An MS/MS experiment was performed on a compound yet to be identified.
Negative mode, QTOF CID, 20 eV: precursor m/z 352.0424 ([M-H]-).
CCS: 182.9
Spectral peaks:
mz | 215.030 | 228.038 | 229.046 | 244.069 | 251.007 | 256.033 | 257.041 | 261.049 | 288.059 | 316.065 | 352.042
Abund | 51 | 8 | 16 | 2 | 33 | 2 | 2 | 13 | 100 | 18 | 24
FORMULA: C14H10ClF2N5O2
SMILES: c1c(F)c(F)cc2[nH]c(C(Cl)=Cc3cn(CC(=O)OC)nn3)nc12
